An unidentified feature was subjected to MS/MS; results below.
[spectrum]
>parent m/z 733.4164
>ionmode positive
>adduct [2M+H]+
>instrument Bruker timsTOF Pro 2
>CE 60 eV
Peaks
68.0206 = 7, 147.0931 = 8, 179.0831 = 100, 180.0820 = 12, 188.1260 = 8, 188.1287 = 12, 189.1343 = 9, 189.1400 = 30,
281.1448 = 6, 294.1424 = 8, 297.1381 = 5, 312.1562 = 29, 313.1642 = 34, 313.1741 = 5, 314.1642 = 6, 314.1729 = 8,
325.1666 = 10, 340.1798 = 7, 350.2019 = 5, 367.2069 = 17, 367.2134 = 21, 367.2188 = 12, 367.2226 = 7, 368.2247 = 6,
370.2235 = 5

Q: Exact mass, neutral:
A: 366.2056
Q: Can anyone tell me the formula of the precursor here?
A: C42H53N8O4+
Q: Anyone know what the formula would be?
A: C21H26N4O2
Q: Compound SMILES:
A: CC1Cc2c(C(=O)N3CCN(CC4CC4)c4ccccc43)n[nH]c2C(C)O1
